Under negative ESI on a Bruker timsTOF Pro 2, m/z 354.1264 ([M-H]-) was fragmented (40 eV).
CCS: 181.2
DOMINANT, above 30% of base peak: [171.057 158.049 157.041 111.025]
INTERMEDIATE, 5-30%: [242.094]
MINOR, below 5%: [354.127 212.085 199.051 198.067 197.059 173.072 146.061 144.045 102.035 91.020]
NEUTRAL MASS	355.1332
PRECURSOR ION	C19H17FN3O3-
FORMULA	C19H18FN3O3
RDBE	12
SMILES	N#Cc1c2c(cn(CC(=O)NCCOc3ccc(F)cc3)c1=O)CCC2
